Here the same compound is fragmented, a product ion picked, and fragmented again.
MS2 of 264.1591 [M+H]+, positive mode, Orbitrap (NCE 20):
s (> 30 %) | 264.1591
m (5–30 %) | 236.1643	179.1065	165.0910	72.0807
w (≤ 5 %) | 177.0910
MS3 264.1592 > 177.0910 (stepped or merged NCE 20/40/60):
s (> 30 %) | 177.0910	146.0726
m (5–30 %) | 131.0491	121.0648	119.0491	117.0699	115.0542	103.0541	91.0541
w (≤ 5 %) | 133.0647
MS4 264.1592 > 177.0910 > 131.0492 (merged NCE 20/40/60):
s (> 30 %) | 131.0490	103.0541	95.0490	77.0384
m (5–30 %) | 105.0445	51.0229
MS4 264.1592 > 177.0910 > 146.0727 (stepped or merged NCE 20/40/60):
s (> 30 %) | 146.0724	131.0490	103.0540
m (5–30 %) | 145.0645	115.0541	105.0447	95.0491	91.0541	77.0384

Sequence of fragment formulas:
C15H22NO3+ -(C4H9NO)-> C11H13O2+ -(C2H6O)-> C9H7O+
C15H22NO3+ -(C4H9NO)-> C11H13O2+ -(CH3O)-> C10H10O+
formula: C15H21NO3
smiles: CCCN1CCc2cc(OC)c(OC)cc2CC1=O
